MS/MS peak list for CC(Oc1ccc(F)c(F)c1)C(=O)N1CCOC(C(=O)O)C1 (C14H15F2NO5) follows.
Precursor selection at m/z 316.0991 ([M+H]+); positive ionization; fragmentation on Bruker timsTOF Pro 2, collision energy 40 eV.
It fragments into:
86.0598 (I=100) C4H8NO+
88.0390 (I=12) C3H6NO2+
100.0396 (I=12) C4H6NO2+
109.0449 (I=39) C7H6F+
112.0762 (I=18) C6H10NO+
113.0192 (I=15) C6H3F2+
127.0359 (I=50) C7H5F2+
129.0513 (I=70) C7H7F2+
137.0389 (I=16)
142.0860 (I=24) C7H12NO2+
157.0467 (I=99) C8H7F2O+
158.0810 (I=28) C7H12NO3+
Collision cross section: 166.1
